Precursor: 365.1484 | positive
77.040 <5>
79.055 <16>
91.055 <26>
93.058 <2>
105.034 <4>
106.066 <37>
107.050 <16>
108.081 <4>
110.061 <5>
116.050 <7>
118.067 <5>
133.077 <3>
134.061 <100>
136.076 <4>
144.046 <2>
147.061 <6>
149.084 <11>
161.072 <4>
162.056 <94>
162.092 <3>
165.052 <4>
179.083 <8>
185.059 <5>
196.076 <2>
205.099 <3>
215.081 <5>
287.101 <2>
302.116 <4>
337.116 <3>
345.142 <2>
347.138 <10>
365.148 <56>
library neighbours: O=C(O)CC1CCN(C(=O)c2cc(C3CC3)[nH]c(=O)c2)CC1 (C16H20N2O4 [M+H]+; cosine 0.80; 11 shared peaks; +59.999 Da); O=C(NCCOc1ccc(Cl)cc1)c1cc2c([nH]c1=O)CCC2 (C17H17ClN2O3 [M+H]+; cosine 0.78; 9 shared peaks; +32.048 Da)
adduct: [M+H]+
formula: C19H19F3N2O2
neutral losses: H2O (water) to 347.138
smiles: FC(F)(F)C(CCc1ccccc1)NC(=O)c1cc(C2CC2)[nH]c(=O)c1
instrument: Bruker timsTOF Pro 2
collision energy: 40 eV
ccs: 181.7
